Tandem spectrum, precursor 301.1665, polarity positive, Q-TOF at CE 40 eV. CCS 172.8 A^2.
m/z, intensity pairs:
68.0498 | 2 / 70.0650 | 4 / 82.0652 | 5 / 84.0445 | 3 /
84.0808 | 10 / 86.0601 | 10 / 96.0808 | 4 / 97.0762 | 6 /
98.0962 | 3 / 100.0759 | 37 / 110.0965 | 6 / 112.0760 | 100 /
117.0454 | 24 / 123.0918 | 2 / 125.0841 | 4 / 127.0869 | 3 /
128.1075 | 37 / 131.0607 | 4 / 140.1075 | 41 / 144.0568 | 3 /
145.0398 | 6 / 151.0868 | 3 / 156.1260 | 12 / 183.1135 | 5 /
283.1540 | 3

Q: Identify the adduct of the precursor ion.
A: [M+H]+
Q: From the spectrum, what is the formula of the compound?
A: C16H20N4O2
Q: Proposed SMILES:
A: C1COCCN1C1(CNC(=O)c2ncc(C#N)cc2C)CC1
